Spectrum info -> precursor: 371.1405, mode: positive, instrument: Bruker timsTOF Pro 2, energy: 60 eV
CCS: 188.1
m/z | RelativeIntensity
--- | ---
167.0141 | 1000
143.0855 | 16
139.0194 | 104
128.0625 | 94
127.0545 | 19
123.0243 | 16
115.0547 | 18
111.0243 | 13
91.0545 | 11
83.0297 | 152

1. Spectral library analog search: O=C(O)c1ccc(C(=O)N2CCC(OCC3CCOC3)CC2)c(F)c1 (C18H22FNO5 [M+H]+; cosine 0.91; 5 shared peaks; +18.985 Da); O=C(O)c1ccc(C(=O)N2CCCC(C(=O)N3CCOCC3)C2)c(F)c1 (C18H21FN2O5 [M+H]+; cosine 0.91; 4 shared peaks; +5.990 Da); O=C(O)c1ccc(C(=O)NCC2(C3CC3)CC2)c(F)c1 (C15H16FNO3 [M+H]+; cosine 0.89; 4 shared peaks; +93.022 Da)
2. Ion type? [M+H]+
3. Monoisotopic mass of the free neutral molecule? 370.1329
4. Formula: C20H19FN2O4
5. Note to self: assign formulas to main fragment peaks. 167.0141 C8H4FO3+; 139.0194 C7H4FO2+; 128.0625 C10H8+
6. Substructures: carboxylic acid; amide; benzene ring; piperidine; aryl fluoride
7. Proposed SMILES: NC(=O)C1(c2ccccc2)CCN(C(=O)c2ccc(C(=O)O)cc2F)CC1
